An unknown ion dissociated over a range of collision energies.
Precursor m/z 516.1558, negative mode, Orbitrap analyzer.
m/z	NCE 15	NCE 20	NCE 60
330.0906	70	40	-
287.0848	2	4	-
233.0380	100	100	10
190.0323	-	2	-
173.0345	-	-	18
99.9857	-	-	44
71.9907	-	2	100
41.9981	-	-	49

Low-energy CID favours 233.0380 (C11H9N2O2S-), whereas high-energy CID favours 71.9907 (C2H2NS-).
Q: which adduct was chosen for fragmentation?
[M-H]-
Major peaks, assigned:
330.0906 C16H16N3O3S-; 233.0380 C11H9N2O2S-; 99.9857 C3H2NOS-; 71.9907 C2H2NS-; 41.9981 CNO-
Q: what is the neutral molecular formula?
C23H27N5O7S
Annotated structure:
CCN1CCN(C(=O)NC(C(=O)NC2C(=O)N3C2SC(C)(C)C3C(=O)O)c2ccccc2)C(=O)C1=O
Identity:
piperacillin
